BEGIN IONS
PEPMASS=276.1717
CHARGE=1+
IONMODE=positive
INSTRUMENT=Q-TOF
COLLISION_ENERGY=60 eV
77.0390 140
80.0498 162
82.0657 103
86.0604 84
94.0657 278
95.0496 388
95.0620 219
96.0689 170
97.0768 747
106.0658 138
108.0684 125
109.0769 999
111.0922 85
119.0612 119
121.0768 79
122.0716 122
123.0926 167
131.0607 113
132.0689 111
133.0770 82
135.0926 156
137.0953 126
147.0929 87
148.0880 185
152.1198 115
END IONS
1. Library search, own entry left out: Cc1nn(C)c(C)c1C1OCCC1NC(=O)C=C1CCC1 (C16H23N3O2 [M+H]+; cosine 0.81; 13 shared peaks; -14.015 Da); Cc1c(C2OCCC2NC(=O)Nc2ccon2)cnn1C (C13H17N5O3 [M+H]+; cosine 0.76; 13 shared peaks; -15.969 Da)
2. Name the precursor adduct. [M+H]+
3. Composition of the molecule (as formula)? C15H21N3O2
4. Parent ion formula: C15H22N3O2+
5. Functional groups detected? amide; pyrazole
6. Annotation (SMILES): Cc1nn(C)cc1C1OCCC1NC(=O)C=C1CCC1
